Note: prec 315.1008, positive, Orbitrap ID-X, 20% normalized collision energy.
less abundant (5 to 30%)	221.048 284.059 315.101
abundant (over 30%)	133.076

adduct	[M+H]+
candidate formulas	C16H15ClN4O (+0.3 ppm), C11H20F2N2O2S2 (+0.3 ppm), C10H19FN2O6S (-4.0 ppm), C11H15ClF4N4 (+4.4 ppm); 29 CHNOPSFCl formulas within 5 ppm
formula	C16H15ClN4O
precursor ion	C16H16ClN4O+
smiles	CN(c1nc2ccc(Cl)cc2o1)C1CN(c2ccccn2)C1
